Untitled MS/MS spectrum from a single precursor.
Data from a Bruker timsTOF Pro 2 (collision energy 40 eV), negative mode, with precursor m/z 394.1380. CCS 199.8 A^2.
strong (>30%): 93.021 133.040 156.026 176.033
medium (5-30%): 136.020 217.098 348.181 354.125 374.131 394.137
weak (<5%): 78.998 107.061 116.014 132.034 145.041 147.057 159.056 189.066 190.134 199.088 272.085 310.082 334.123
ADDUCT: [M-H]-
FORMULA: C19H20F3N3O3
GROUPS: amide; alcohol; aniline nitrogen; benzene ring; pyridine; piperidine; trifluoromethyl
SMILES: c1ccc(N2CCC(O)CC2)c(NC(=O)c2ccnc(OCC(F)(F)F)c2)c1
